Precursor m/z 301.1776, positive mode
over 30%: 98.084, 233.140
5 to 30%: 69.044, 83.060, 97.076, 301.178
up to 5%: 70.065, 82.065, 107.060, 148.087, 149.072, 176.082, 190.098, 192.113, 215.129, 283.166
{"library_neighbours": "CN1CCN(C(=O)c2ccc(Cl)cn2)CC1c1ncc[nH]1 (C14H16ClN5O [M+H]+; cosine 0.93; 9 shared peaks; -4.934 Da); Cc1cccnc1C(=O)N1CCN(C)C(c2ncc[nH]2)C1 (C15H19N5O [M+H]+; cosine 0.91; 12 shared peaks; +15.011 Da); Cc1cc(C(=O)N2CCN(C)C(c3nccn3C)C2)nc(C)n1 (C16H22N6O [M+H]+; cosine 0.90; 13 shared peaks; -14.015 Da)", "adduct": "[M+H]+", "candidate_formulas": "C7H22ClFN10 (+0.6 ppm), C15H20N6O (+1.5 ppm), C14H24F4O2 (-3.1 ppm), C12H26F2N2O2S (+6.7 ppm), C19H24O3 (-7.4 ppm); 22 CHNOPSFCl formulas within 10 ppm", "formula": "C15H20N6O", "fragments": "233.140 C12H17N4O+, 98.084 C5H10N2+, 97.076 C5H9N2+, 83.060 C4H7N2+, 69.044 C3H5N2+", "smiles": "Cc1cc(C(=O)N2CCN(C)C(c3ncc[nH]3)C2)nc(C)n1", "instrument": "Bruker timsTOF Pro 2", "collision_energy": "20/40/60 eV combined", "ccs": "169.0"}
